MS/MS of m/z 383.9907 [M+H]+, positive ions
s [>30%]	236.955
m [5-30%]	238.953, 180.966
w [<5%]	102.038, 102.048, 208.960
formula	C15H14BrNO4S
fragments	236.955 C10H6BrO2+; 180.966 C8H6Br+; 102.038 C4H8NS+
smiles	c1cc(Br)cc2c(C)c(C(=O)NC3(C(=O)O)CCSC3)oc12
instrument	Bruker timsTOF Pro 2
collision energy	40 eV
ccs	180.0
